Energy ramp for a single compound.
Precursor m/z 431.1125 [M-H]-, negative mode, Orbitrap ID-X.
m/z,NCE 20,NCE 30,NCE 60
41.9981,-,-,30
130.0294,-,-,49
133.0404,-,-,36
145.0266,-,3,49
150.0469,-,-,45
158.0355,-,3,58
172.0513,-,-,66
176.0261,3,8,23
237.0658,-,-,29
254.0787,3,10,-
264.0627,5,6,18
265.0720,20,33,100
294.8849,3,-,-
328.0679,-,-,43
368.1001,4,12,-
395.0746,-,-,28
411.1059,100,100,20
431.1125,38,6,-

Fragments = 411.1059 C21H14F3N4O2-; 395.0746 C20H10F3N4O2-; 368.1001 C20H13F3N3O-; 176.0261 C8H3FN3O-; 158.0355 C8H4N3O-; 150.0469 C7H5FN3-; 145.0266 C7H4F3-; 133.0404 C7H5N2O-
Formula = C21H16F4N4O2
Class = Benzenoids > Benzene and substituted derivatives > Trifluoromethylbenzenes
Smiles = CC1=C(C(=O)Nc2cc3cn[nH]c3cc2F)C(c2ccc(C(F)(F)F)cc2)CC(=O)N1
